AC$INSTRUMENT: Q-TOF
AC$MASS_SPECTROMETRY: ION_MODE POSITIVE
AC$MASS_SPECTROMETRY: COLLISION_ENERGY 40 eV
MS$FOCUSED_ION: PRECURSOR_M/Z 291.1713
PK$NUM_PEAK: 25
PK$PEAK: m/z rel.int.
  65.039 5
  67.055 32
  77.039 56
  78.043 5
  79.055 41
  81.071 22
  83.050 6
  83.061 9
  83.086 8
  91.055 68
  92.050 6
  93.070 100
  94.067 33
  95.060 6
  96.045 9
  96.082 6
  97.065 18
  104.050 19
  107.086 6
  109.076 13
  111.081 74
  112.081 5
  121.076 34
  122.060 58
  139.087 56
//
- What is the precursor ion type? [M+H]+
- Any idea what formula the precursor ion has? C16H23N2O3+
- Exercise: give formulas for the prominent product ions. 111.081 C7H11O+; 93.070 C7H9+; 91.055 C7H7+
- Which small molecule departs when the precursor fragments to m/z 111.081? C9H12N2O2
- State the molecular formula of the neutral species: C16H22N2O3
- Canonical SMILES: C=CC1OCCC1c1noc(CC2CCC3(CCC3)O2)n1
